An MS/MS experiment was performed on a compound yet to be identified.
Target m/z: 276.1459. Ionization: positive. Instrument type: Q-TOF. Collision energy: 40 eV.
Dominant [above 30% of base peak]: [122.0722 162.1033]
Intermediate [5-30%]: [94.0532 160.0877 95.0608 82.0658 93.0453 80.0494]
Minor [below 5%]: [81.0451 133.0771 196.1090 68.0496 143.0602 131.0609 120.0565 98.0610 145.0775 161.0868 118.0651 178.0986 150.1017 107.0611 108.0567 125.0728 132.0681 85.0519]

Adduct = [M+H]+
Formula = C13H17N5O2
Name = (3R,4R)-4-[(1-methyl-1H-pyrazol-4-yl)oxy]-1-[(pyrimidin-2-yl)methyl]pyrrolidin-3-ol
Smiles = Cn1cc(OC2CN(Cc3ncccn3)CC2O)cn1
